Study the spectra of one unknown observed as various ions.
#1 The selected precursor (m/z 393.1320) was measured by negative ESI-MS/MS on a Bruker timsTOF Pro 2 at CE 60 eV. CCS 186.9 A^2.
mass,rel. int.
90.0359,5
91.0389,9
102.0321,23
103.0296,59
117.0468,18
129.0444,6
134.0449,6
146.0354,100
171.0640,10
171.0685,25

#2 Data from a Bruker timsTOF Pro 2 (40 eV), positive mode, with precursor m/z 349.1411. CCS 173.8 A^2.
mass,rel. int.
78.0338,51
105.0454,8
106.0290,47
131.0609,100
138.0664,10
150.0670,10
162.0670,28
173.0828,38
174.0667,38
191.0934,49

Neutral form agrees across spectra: 348.1338 from 393.1320 as [M+HCOO]-; 348.1338 from 349.1411 as [M+H]+.
Formula: C18H16N6O2
Fragments: from the [M+H]+ precursor, 191.0934 C9H11N4O+; 174.0667 C9H8N3O+; 173.0828 C9H9N4+; 131.0609 C8H7N2+; 78.0338 C5H4N+
Smiles: N#Cc1ccc(NCC(=O)NCCc2noc(-c3ccccn3)n2)cc1
